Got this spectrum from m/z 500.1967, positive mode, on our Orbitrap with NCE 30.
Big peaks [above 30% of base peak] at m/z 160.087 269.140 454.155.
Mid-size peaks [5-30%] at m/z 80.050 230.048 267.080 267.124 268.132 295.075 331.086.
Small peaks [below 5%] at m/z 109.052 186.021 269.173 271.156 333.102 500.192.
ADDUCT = [M+H]+
FORMULA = C24H29N5O5S
SMILES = CCOC(=O)c1c(C)[nH]c(C)c1S(=O)(=O)N1CCC(C(=O)N2CCn3c2nc2ccccc23)CC1
